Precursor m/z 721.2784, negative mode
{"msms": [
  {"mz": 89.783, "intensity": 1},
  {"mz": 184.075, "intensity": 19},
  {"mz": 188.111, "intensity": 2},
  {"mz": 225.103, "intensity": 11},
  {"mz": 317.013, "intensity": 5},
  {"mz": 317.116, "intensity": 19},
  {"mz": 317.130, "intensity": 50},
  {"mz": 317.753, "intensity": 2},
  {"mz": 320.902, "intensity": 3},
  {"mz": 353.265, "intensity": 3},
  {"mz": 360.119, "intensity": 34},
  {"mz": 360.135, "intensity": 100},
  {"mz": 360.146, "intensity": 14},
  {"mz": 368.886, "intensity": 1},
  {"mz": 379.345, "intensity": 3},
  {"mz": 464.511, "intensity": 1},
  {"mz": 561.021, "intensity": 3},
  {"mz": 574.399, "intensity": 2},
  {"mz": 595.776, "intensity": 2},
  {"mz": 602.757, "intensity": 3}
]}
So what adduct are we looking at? [2M-H]-
Q: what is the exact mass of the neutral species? 361.1426
Candidate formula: C21H19N3O3
Looking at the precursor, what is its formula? C42H37N6O6-
Note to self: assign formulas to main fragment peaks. 360.135 C21H18N3O3-; 225.103 C14H13N2O-
Assigned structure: Cc1cc(=O)[nH]cc1C(=O)Nc1ccc(C(=O)NCc2ccccc2)cc1
MS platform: Bruker timsTOF Pro 2
Energy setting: 60 eV
CCS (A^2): 280.2
